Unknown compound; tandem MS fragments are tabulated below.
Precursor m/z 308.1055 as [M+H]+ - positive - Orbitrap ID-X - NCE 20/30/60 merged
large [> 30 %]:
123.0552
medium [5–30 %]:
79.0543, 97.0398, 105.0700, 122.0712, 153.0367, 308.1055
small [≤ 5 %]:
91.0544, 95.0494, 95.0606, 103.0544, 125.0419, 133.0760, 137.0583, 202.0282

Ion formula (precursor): C14H18N3O3S+. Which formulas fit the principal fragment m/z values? 153.0367 C8H9OS+; 137.0583 C6H7N3O+; 125.0419 C7H9S+; 123.0552 C6H7N2O+; 122.0712 C6H8N3+; 105.0700 C8H9+; 103.0544 C8H7+; 97.0398 C4H5N2O+. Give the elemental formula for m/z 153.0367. C8H9OS+. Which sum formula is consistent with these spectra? C14H17N3O3S. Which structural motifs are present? sulfonamide, benzene ring. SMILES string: Cc1ccc(C)c(S(=O)(=O)NCCn2ncccc2=O)c1.
